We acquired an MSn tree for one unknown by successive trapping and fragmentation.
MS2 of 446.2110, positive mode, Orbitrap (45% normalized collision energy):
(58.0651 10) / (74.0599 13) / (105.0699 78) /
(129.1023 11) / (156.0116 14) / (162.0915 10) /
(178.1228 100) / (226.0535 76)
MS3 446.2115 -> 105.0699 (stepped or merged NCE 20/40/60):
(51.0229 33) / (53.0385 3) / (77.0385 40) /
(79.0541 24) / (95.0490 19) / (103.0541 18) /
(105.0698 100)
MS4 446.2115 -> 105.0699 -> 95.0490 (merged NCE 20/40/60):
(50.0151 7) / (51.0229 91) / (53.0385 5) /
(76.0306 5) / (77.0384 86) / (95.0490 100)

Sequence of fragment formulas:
C23H32N3O4S+ -(C15H23N3O4S)-> C8H9+
- Adduct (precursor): [M+H]+
- Which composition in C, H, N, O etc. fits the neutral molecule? C23H31N3O4S
- Output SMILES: CC(C)C(=O)Nc1ccc(S(=O)(=O)NCCCN2CCOC(c3ccccc3)C2)cc1
